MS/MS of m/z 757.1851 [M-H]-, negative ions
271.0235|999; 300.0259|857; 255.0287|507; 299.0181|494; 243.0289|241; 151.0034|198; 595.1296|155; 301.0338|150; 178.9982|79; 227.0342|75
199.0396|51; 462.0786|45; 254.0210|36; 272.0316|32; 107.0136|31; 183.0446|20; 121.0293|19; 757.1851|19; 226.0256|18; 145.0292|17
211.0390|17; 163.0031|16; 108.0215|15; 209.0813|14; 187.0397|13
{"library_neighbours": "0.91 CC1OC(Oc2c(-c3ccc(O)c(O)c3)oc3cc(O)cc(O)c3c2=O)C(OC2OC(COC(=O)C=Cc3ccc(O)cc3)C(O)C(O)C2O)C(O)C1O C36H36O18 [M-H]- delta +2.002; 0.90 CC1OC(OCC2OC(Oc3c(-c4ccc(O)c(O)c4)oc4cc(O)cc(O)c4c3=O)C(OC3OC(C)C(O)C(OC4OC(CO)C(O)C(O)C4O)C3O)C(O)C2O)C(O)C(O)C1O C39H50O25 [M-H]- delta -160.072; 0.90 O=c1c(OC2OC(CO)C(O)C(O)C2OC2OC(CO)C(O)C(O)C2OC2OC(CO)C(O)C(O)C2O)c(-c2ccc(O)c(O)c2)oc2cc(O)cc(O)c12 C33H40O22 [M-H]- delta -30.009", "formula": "C32H38O21", "diagnostic_ions": "151.0034 = flavonoid A-ring RDA ion (1,3A-)", "rdbe": "14", "class": "Flavonoids / Flavonoid glycosides", "smiles": "O=c1c(OC2OC(CO)C(O)C(OC3OC(CO)C(O)C(O)C3OC3OCC(O)C(O)C3O)C2O)c(-c2ccc(O)c(O)c2)oc2cc(O)cc(O)c12", "instrument": "Orbitrap ID-X", "collision_energy": "merged NCE 20/30/60"}
